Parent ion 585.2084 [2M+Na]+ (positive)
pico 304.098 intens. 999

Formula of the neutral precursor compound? C14H19NO3S. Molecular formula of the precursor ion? C28H38N2NaO6S2+. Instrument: Bruker timsTOF Pro 2. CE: 20 eV. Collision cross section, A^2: 220.7.
